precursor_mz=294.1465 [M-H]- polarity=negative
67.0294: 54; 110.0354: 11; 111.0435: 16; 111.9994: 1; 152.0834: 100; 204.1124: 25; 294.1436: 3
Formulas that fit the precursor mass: C14H21N3O4 (+1.9 ppm), C15H17N7 (-2.6 ppm), C15H22FN3S (+6.5 ppm), C13H24F2NO2P (+8.5 ppm); 19 CHNOPSFCl formulas within 10 ppm. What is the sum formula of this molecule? C14H21N3O4. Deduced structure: CC(C)n1nccc1C(=O)NC1(CC(=O)O)CCOCC1. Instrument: Bruker timsTOF Pro 2. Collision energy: 40 eV. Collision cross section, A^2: 173.8.
